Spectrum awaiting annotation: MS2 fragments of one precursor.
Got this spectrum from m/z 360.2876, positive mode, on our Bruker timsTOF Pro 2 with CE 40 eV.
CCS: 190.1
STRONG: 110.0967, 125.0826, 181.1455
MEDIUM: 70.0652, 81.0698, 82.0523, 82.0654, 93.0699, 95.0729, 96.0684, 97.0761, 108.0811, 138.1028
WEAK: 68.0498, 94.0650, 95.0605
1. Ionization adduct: [M+H]+
2. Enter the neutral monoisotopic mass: 359.2797
3. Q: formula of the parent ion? C19H34N7+
4. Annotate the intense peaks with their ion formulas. 181.1455 C9H17N4+; 125.0826 C5H9N4+; 110.0967 C7H12N+; 97.0761 C5H9N2+; 95.0729 C6H9N+
5. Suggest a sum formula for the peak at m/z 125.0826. C5H9N4+
6. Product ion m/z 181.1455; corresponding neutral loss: C10H17N3
7. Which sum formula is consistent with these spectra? C19H33N7
8. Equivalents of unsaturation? 7
9. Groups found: tertiary amine, piperidine, imidazole
10. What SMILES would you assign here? CN(Cc1cn(C(C)(C)C)nn1)CC1CCCN(C)C1c1cncn1C
